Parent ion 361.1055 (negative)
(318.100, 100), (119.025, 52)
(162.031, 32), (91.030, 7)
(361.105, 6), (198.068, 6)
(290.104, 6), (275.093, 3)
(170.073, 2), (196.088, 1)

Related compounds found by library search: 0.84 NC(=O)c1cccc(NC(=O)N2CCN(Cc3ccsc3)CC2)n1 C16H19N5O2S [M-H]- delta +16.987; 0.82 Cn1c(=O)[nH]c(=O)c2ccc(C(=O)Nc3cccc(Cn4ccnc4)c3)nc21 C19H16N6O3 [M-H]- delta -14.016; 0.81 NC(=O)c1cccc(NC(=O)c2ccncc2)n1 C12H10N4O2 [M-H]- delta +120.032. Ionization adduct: [M-H]-. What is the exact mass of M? 362.1127. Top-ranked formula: C18H14N6O3. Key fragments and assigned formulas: 198.068 C11H8N3O-; 162.031 C7H4N3O2-. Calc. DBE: 15. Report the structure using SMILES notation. Cn1ccnc1-c1cccc(NC(=O)c2cnc3[nH]c(=O)[nH]c(=O)c3c2)c1. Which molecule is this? N-[3-(1-methyl-1H-imidazol-2-yl)phenyl]-2,4-dioxo-1H,2H,3H,4H-pyrido[2,3-d]pyrimidine-6-carboxamide. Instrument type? Bruker timsTOF Pro 2. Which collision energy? 40 eV. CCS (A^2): 192.9.
